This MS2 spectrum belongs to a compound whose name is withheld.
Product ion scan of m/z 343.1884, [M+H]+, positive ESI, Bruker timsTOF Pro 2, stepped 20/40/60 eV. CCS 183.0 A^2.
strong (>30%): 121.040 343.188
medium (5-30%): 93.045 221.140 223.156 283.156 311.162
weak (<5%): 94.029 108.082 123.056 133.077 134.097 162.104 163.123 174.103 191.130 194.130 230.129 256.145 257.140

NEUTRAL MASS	342.1804
FRAGMENTS	311.162 C16H19N6O+; 121.040 C6H5N2O+; 93.045 C5H5N2+
FORMULA	C17H22N6O2
GROUPS	amide, methoxy, pyrrolidine, pyrimidine
SMILES	COCc1n[nH]c(C2CN(C(=O)c3cncnc3C)CC2C2CC2)n1
NAME	5-[(3R,4R)-3-cyclopropyl-4-[3-(methoxymethyl)-1H-1,2,4-triazol-5-yl]pyrrolidine-1-carbonyl]-4-methylpyrimidine
